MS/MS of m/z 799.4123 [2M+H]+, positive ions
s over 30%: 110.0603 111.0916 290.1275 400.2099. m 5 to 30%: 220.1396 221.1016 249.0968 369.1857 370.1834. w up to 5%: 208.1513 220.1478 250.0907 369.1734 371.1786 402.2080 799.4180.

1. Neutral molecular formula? C19H25N7O3
2. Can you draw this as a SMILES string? Cc1nn(C)c(C)c1C1C(CNc2c(C#N)c(=O)n(C)c(=O)n2C)CC(=O)N1C
3. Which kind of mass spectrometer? Bruker timsTOF Pro 2
4. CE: 20/40/60 eV combined
5. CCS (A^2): 267.1
